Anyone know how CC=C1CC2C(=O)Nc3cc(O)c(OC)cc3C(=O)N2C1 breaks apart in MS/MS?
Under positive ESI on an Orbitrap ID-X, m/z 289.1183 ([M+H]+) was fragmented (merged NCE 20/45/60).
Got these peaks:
| m/z | rel. int. |
|---|---|
| 289.1186 | 100 |
| 271.1081 | 3 |
| 256.0846 | 10 |
| 227.0822 | 2 |
| 221.0560 | 8 |
| 194.0451 | 30 |
| 193.0612 | 4 |
| 178.0376 | 2 |
| 166.0502 | 6 |
| 152.0344 | 5 |
| 151.0267 | 3 |
| 150.0552 | 2 |
| 138.0552 | 11 |
| 134.0238 | 11 |
| 111.0441 | 2 |
| 106.0288 | 13 |
| 96.0807 | 10 |
| 94.0652 | 5 |
| 81.0699 | 2 |
| 79.0542 | 3 |
